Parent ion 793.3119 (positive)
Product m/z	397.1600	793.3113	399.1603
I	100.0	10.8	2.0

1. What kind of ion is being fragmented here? [2M+H]+
2. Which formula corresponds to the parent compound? C19H25FN2O4S
3. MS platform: Bruker timsTOF Pro 2
4. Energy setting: 20 eV
5. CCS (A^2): 276.4
